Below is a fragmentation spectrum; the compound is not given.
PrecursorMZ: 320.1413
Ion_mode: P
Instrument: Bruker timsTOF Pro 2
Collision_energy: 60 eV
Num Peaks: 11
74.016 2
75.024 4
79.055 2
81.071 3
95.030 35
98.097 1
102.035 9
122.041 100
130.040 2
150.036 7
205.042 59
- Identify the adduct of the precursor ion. [M+H]+
- Formula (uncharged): C16H18FN3O3
- SMILES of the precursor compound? CC1(CNC(=O)c2nn(-c3ccccc3F)cc2O)CCCO1
